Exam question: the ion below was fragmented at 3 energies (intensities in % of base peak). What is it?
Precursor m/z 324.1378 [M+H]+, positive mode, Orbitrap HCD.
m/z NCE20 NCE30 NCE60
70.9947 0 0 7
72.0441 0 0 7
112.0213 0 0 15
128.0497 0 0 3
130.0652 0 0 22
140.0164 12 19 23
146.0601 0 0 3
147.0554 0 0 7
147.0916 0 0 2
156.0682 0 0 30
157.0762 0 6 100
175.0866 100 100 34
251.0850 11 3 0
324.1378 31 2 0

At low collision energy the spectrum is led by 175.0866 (C10H11N2O+); at high energy, 157.0762 (C10H9N2+) takes over.
1. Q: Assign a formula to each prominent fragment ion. 175.0866 C10H11N2O+; 157.0762 C10H9N2+; 140.0164 C6H6NOS+; 130.0652 C9H8N+; 112.0213 C5H6NS+
2. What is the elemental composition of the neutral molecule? C15H21N3O3S
3. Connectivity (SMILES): CS(=O)(=O)C1CCN(C(=O)c2cccnc2N2CCCC2)C1
